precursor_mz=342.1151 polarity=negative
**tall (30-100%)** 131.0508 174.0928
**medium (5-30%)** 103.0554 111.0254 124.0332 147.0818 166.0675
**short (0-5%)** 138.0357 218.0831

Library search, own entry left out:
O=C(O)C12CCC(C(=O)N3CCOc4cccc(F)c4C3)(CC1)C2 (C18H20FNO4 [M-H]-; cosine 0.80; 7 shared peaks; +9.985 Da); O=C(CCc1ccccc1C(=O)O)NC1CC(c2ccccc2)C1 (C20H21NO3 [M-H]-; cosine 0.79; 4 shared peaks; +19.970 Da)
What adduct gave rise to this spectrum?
[M-H]-
Formula:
C19H18FNO4
Report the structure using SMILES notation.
O=C(O)c1ccccc1CCC(=O)N1CCOc2ccc(F)cc2C1
Can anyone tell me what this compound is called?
2-[3-(7-fluoro-2,3,4,5-tetrahydro-1,4-benzoxazepin-4-yl)-3-oxopropyl]benzoic acid
MS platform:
Bruker timsTOF Pro 2
Energy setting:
40 eV
Collision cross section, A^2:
179.2
